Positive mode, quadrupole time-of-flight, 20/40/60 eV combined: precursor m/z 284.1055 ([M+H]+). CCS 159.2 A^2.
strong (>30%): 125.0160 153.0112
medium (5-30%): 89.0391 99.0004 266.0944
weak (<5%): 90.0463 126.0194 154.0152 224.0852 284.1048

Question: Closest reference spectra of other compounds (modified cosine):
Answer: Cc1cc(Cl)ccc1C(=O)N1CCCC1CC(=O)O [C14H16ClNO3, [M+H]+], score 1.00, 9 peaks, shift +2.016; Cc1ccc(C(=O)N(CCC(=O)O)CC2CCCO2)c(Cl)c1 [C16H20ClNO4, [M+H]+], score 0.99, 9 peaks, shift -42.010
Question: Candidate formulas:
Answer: C14H18ClNO3 (+2.5 ppm), C10H16F3N3OS (+5.7 ppm), C12H15ClFN5 (-6.3 ppm), C11H22ClNO3S (-9.4 ppm); 31 CHNOPSFCl formulas within 10 ppm
Question: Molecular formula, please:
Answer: C14H18ClNO3
Question: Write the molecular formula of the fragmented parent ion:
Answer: C14H19ClNO3+
Question: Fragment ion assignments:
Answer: 153.0112 C8H6ClO+; 125.0160 C7H6Cl+; 89.0391 C7H5+
Question: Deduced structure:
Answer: Cc1cccc(C(=O)N(CCC(=O)O)C(C)C)c1Cl
Question: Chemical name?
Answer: 3-[1-(2-chloro-3-methylphenyl)-N-(propan-2-yl)formamido]propanoic acid
